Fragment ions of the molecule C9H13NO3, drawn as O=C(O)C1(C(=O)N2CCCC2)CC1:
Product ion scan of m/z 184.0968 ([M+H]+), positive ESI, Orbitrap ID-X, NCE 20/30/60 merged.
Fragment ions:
Ion m/z	41.0386	43.0179	53.0022	55.0542	56.0131	69.0334	70.0650	72.0807	95.0127	97.0283	98.0600	113.0232	115.0389	166.0862	184.0967
INTENSITY	6	6	10	25	6	8	4	5	12	57	29	27	3	100	24
label	C3H5+	C2H3O+	C3HO+	C4H7+	C2H2NO+	C4H5O+	C4H8N+	C4H10N+	C5H3O2+	C5H5O2+	C5H8NO+	C5H5O3+	C5H7O3+	C9H12NO2+	C9H14NO3+
